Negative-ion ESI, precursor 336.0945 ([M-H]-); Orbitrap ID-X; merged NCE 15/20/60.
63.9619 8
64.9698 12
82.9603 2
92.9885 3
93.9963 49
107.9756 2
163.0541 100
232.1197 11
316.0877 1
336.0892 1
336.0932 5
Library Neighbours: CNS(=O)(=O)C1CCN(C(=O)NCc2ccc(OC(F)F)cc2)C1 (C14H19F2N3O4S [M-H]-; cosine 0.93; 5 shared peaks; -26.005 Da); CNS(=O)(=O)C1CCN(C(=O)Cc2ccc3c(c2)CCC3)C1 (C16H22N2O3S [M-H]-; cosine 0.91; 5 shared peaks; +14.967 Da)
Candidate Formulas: C11H17F2N5O3S (-0.7 ppm), C12H21FN3O3PS (-2.2 ppm), C8H15F4N5O5 (+2.5 ppm); 36 CHNOPSFCl formulas within 5 ppm
Formula: C11H17F2N5O3S
Groups: sulfonamide; urea; pyrrolidine; pyrazole
Smiles: CNS(=O)(=O)C1CCN(C(=O)Nc2cnn(C)c2C(F)F)C1
